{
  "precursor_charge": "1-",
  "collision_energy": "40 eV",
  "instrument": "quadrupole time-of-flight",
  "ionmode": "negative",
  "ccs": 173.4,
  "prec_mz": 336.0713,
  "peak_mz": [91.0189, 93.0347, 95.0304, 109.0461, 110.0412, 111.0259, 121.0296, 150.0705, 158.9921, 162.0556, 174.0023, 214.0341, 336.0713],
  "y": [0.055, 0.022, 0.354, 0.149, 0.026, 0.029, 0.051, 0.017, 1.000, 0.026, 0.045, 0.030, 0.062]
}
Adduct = [M-H]-
Precursor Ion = C16H15FNO4S-
Formula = C16H16FNO4S
Smiles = CC(C)(NS(=O)(=O)c1cccc(F)c1)c1ccc2c(c1)OCO2
